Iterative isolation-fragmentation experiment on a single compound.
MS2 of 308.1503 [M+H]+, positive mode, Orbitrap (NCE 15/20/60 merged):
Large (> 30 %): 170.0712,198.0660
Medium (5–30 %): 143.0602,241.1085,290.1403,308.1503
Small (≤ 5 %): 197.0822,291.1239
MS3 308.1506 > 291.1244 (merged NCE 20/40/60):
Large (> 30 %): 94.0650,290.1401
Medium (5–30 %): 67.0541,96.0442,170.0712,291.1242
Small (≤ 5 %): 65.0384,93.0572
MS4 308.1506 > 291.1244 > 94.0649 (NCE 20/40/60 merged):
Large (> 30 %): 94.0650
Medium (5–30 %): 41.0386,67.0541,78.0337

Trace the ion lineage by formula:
C17H18N5O+ -(H3N)-> C17H15N4O+ -(C11H7N3O)-> C6H8N+
Which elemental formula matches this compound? C17H17N5O. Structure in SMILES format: O=C(NCCn1cccc1)c1cccc(Nc2ncccn2)c1.
